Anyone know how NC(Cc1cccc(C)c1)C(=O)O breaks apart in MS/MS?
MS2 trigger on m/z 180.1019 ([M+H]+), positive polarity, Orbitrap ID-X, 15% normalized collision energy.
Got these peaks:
Dominant:
134.0964 [C9H12N+]
Intermediate:
145.0649 [C10H9O+], 163.0755 [C10H11O2+], 180.1021 [C10H14NO2+]
